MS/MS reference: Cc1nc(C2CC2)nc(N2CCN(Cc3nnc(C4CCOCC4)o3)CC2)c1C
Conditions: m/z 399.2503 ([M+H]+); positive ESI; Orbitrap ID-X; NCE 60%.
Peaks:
high (above 30% of base peak): 190.134 [C11H16N3+] | mid (5-30%): 164.118 [C9H14N3+] 82.065 [C5H8N+] 216.150 [C13H18N3+] 245.176 [C14H21N4+] 188.118 [C11H14N3+] | low (below 5%): 80.049 [C5H6N+] 176.118 [C10H14N3+]
